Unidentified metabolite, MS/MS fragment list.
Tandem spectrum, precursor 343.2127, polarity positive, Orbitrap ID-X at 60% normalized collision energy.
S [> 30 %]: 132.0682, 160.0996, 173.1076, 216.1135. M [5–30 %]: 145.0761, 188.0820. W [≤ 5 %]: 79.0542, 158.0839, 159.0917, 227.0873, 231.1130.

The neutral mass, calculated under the [M+H]+ assumption, is 343.2127 - 1.0073 = 342.2054 Da.
Note: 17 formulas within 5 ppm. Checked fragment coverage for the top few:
C19H26N4O2 -0.4 ppm, 99%
C10H28FN8O2P -0.8 ppm, 87%
C14H27ClN8 +2.1 ppm, 72%
C12H26N10S -2.4 ppm, 60%
C12H23FN10O +4.1 ppm, 60%
The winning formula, C19H26N4O2, shows a -0.4 ppm deviation and RDBE 9.
Breaking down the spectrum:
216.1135 C12H14N3O+, loss of C7H13NO
173.1076 C11H13N2+, loss of C8H14N2O2
160.0996 C10H12N2+, loss of C9H15N2O2
145.0761 C9H9N2+, loss of C10H18N2O2
132.0682 C8H8N2+, loss of C11H19N2O2
Assign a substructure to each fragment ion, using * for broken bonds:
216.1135 *C(=O)NCCc1nc2ccccc2n1CC
173.1076 *CCc1nc2ccccc2n1CC
160.0996 *Cc1nc2ccccc2n1CC
145.0761 *c1nc2ccccc2n1CC
Formula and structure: C19H26N4O2; c1cccc2c1nc(CCNC(=O)N1CCC3(CCO3)CC1)n2CC
